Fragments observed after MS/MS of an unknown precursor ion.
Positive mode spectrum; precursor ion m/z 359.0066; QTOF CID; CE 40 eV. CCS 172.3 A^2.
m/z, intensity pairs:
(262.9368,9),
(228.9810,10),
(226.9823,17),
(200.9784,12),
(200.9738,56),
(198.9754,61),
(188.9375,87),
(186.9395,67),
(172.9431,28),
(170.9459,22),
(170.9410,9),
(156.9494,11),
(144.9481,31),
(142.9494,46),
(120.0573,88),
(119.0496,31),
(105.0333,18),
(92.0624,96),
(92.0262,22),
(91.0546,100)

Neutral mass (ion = [M+H]+): 359.0066 - 1.0073 = 357.9993 Da.
Allowing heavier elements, C13H15BrN2O3S fits at +1.8 ppm (RDBE 7).
Fragment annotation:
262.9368 C8H8BrO3S+, loss of C5H8N2
198.9754 C8H8BrO+, loss of C5H8N2O2S
142.9494 C5H4Br+, loss of C8H12N2O3S
120.0573 C8H8O+, loss of C5H8BrN2O2S
119.0496 C8H7O+, loss of C5H9BrN2O2S
92.0624 C7H8+, loss of C6H8BrN2O3S
91.0546 C7H7+, loss of C6H9BrN2O3S
Explained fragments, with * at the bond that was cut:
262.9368 *S(=O)(=O)c1ccc(Br)c(OCC)c1
198.9754 *c1ccc(Br)c(OCC)c1
120.0573 *c1ccc(*)c(OCC)c1
119.0496 *c1ccc(*)c(OCC)c1
Assigned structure c1cc(Br)c(OCC)cc1S(=O)(=O)n1ccnc1CC; molecular formula C13H15BrN2O3S.
